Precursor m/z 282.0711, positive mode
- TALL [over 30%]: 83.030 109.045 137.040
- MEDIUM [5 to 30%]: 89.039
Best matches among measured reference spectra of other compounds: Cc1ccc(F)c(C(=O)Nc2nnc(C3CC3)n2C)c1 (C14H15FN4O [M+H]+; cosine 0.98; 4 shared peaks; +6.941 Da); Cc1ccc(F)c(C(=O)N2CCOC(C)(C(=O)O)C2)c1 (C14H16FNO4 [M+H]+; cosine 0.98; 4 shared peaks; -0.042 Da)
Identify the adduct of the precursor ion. [M+H]+
Candidate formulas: C8H15ClF3NO4 (-1.2 ppm), C12H12FN3O2S (+1.4 ppm), C11H14ClF2NO3 (+2.8 ppm), C10H17FNO3PS (-4.5 ppm), C12H7N7O2 (-8.2 ppm); 39 CHNOPSFCl formulas within 10 ppm
Deduce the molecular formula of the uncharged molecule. C12H12FN3O2S
What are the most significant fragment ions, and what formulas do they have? 137.040 C8H6FO+, 109.045 C7H6F+, 89.039 C7H5+
Please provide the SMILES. COCc1nsc(NC(=O)c2cc(C)ccc2F)n1
MS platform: Bruker timsTOF Pro 2
CE: 60 eV
Collision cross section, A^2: 157.7
